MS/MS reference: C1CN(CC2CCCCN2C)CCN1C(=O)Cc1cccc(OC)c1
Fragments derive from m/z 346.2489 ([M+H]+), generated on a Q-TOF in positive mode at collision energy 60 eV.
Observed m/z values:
strong (>30%): 112.1125
medium (5-30%): 70.0653 81.0699 84.0809
weak (<5%): 79.0541 121.0648
